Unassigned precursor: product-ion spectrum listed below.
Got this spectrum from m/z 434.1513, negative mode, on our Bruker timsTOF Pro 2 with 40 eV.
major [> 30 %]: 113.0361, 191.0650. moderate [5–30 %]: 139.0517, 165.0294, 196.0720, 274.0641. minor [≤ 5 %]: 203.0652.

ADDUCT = [M+HCOO]-
NEUTRAL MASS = 389.1522
FORMULA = C18H23N5O3S
RDBE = 10
GROUPS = amide, lactam, piperazine, thiophene, pyrimidine
SMILES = C1CN(C(=O)c2sc3nc(CC)nc(C)c3c2C)CC(=O)N1CC(=O)NC
NAME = 2-(4-{2-ethyl-4,5-dimethylthieno[2,3-d]pyrimidine-6-carbonyl}-2-oxopiperazin-1-yl)-N-methylacetamide
